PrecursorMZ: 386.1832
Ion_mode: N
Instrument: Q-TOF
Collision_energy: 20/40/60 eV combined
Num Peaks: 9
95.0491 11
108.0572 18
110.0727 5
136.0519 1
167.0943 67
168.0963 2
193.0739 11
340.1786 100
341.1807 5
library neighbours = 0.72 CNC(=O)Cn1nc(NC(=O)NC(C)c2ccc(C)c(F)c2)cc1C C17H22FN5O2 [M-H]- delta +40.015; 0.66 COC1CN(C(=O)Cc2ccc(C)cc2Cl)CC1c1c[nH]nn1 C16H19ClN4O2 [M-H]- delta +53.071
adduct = [M+HCOO]-
neutral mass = 341.1852
formula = C18H23N5O2
rdbe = 10
smiles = CNC(=O)Cn1nc(NC(=O)NC2CCCc3ccccc32)cc1C
